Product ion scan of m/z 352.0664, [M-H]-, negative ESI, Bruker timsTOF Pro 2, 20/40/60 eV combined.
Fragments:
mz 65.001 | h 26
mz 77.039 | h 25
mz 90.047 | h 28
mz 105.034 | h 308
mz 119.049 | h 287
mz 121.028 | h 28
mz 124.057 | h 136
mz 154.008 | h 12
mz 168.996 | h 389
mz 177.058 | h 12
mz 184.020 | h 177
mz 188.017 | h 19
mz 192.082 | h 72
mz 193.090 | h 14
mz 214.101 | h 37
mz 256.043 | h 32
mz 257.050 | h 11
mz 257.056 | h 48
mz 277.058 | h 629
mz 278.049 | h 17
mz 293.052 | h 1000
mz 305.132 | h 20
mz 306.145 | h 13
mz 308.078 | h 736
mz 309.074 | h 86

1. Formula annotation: C16H16FNO5S
2. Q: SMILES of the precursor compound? COc1ccc(CC(=O)O)cc1S(=O)(=O)Nc1cc(C)ccc1F
3. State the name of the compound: 2-{3-[(2-fluoro-5-methylphenyl)sulfamoyl]-4-methoxyphenyl}acetic acid
